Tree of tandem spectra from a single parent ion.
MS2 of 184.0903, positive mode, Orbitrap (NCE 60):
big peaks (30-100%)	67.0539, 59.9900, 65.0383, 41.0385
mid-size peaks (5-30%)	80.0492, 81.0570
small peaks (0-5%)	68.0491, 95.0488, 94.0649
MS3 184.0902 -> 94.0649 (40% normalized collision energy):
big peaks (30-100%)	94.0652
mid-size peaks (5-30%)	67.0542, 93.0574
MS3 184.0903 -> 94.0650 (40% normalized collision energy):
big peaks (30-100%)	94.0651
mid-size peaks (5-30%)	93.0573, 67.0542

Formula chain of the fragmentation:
C8H14N3S+ -(C2H6N2S)-> C6H8N+
C8H14N3S+ -(C2H6N2S)-> C6H8N+
What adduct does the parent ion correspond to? [M+H]+. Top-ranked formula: C8H13N3S. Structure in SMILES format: C#CC(C)(C)N1CNC(=S)NC1.
